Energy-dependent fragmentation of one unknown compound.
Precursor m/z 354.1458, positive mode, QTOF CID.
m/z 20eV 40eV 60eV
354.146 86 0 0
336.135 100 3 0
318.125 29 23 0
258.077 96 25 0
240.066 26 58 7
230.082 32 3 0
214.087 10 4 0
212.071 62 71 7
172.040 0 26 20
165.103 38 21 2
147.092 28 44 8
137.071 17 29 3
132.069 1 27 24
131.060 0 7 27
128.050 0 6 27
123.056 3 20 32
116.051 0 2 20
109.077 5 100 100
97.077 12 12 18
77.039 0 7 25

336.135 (C19H18N3O3+) rules the low-energy spectrum, and 109.077 (C6H9N2+) rules the high-energy one.
Adduct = [M+H]+
Fragments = 336.135 C19H18N3O3+, 318.125 C19H16N3O2+, 258.077 C14H12NO4+, 240.066 C14H10NO3+, 230.082 C13H12NO3+, 214.087 C13H12NO2+, 212.071 C13H10NO2+, 172.040 C10H6NO2+
Formula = C19H19N3O4
Smiles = c1(C(=O)NC2CCOC2c2cn(C)nc2C)coc(=O)c2ccccc12
